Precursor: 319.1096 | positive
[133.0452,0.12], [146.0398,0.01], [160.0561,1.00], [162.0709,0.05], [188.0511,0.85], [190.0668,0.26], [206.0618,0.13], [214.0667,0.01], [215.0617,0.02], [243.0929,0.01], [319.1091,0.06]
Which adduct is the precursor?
[M+H]+
Formula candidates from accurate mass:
C16H21ClF2S (+0.8 ppm), C16H15FN2O4 (+2.3 ppm), C13H22ClF3OS (-2.8 ppm), C16H15F5O (-6.2 ppm), C13H16F6O2 (-9.8 ppm); 68 CHNOPSFCl formulas within 10 ppm
Best-fit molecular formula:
C16H15FN2O4
What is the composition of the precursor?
C16H16FN2O4+
Annotated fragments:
190.0668 C11H9FNO+; 188.0511 C11H7FNO+; 160.0561 C10H7FN+
Molecular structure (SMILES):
Cc1nc2cc(F)ccc2cc1C(=O)N1CCOCC1C(=O)O
Instrument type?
Bruker timsTOF Pro 2
Collision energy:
40 eV
CCS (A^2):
171.9
